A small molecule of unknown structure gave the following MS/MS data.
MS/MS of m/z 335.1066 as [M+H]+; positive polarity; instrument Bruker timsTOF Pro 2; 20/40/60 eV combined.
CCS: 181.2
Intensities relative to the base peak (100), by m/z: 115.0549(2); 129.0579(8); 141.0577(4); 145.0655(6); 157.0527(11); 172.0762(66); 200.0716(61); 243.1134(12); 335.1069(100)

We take [M+H]+, so the intact neutral weighs 335.1066 - 1.0073 = 334.0993 Da.
Mass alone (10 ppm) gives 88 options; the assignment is C16H18N2O4S, error +1.8 ppm, RDBE 9.
With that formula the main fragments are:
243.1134 C14H15N2O2+, loss of C2H4O2S
200.0716 C12H10NO2+, loss of C4H9NO2S
172.0762 C11H10NO+, loss of C5H9NO3S
129.0579 C9H7N+, loss of C7H12NO4S
Matched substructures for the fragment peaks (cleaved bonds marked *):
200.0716 *C(=O)c1cc2ccc(OC)cc2nc1C
172.0762 *c1cc2ccc(OC)cc2nc1C
Final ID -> COc1ccc2cc(C(=O)NC3CCS(=O)(=O)C3)c(C)nc2c1 | C16H18N2O4S
